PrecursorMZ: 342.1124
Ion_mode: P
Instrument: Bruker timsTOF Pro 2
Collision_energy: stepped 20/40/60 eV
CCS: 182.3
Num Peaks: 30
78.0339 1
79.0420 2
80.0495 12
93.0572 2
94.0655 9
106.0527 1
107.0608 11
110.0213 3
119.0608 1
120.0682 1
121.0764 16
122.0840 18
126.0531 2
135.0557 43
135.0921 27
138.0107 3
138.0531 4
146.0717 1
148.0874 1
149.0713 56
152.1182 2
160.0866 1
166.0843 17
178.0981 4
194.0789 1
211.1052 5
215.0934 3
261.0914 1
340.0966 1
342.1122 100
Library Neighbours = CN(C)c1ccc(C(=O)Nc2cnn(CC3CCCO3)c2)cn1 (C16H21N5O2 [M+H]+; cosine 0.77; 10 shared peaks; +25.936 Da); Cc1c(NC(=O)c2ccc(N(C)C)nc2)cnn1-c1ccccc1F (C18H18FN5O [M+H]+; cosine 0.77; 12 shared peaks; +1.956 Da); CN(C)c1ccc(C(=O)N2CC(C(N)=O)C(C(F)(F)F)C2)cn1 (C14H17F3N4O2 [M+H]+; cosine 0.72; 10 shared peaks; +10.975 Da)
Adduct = [M+H]+
Neutral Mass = 341.1043
Formula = C17H16ClN5O
Fragments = 149.0713 C8H9N2O+, 135.0557 C7H7N2O+, 122.0840 C7H10N2+, 121.0764 C7H9N2+, 80.0495 C5H6N+
Smiles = CN(C)c1ccc(C(=O)Nc2cnn(-c3ccccc3Cl)c2)cn1
